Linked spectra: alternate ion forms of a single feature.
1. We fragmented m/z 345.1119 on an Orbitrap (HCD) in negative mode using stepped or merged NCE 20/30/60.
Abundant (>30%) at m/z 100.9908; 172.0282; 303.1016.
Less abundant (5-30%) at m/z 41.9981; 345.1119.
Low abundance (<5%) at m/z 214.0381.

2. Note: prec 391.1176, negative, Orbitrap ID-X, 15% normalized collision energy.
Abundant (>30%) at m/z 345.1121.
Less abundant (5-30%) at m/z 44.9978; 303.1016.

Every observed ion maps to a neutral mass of 346.1192 from 345.1119 as [M-H]-, 346.1194 from 391.1176 as [M+HCOO]-.
Formula: C17H19ClN4O2
Fragments: from the [M+HCOO]- precursor, 345.1121 C17H18ClN4O2-, 303.1016 C15H16ClN4O-
Smiles: C(Cn1cc(Cl)cn1)C(=O)NC1CCN(C(C)=O)c2ccccc21
